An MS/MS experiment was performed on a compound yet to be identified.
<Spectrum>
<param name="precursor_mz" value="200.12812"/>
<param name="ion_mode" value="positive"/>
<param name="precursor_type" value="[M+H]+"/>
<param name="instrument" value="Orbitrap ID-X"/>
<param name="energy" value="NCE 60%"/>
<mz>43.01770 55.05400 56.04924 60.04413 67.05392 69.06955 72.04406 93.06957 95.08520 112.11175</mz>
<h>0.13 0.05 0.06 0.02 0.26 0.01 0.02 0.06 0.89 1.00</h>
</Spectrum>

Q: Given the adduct [M+H]+, what is the neutral mass? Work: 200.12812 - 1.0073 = 199.1208 Da.
Restricting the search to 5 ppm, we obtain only C10H17NO3 (deviation 0.0 ppm, RDBE 3).
Observed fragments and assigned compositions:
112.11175 C7H14N+, loss of C3H4O3
95.08520 C7H11+, loss of C3H7NO3
93.06957 C7H9+, loss of C3H9NO3
67.05392 C5H7+, loss of C5H11NO3
56.04924 C3H6N+, loss of C7H12O3
55.05400 C4H7+, loss of C6H11NO3
43.01770 C2H3O+, loss of C8H15NO2
Product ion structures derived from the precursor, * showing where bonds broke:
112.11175 *NC1(*)CCC(C)CC1
95.08520 *C1(*)CCC(C)CC1
93.06957 *C1(*)CCC(C)CC1
Which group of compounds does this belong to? Organic acids and derivatives / Carboxylic acids and derivatives
It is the C10H17NO3 compound drawn as CC(=O)NC1(C(=O)O)CCC(C)CC1.
